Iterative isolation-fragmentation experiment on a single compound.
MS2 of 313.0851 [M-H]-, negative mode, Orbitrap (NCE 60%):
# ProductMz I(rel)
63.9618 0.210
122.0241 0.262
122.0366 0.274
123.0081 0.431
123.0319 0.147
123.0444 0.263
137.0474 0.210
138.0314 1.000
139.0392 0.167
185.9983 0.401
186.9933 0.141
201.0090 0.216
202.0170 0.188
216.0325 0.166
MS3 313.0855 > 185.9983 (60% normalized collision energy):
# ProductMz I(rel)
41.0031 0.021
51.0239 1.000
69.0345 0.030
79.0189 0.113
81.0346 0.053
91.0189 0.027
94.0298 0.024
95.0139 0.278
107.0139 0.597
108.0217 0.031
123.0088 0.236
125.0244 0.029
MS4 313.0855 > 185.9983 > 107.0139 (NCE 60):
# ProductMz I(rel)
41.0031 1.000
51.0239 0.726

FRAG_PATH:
C13H17N2O5S- -(C6H11N2O)-> C7H6O4S-
Molecular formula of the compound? C13H18N2O5S
Annotated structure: COc1ccc(S(=O)(=O)NCC(=O)NC2CC2)cc1OC
